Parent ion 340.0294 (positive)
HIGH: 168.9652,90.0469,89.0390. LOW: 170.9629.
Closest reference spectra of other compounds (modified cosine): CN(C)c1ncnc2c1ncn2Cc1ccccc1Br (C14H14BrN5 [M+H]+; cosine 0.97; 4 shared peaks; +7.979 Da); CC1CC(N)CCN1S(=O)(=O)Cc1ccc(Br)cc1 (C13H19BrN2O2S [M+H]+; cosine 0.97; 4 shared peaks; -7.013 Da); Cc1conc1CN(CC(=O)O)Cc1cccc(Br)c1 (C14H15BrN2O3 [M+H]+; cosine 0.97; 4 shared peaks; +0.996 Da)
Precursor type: [M+H]+
Formula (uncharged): C13H14BrN3O3
Fragment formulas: 168.9652 C7H6Br+; 90.0469 C7H6+; 89.0390 C7H5+
Neutral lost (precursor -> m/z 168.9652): C6H9N3O3
Calculate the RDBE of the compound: 8
Annotation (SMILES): o1nc(C)c(CN(CC(=O)O)Cc2cccc(Br)c2)n1
Structure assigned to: 2-{[(3-bromophenyl)methyl][(4-methyl-1,2,5-oxadiazol-3-yl)methyl]amino}acetic acid
MS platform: Bruker timsTOF Pro 2
Collision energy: 60 eV
CCS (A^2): 169.2
